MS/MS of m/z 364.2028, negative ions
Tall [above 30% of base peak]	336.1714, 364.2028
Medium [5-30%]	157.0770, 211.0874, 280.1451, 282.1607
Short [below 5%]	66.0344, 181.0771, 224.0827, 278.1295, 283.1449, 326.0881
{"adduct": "[M-H]-", "neutral_mass": "365.2103", "formula": "C22H27N3O2", "smiles": "C(=O)(Nc1cc(C(=O)N2CCCCCC2)c2ccc(C)nc2c1)C1CCC1", "name": "N-[5-(AZEPANE-1-CARBONYL)-2-METHYLQUINOLIN-7-YL]CYCLOBUTANECARBOXAMIDE", "instrument": "Orbitrap ID-X, MSn scans merged into one pseudo-MS2", "collision_energy": "merged NCE 20/40/60"}
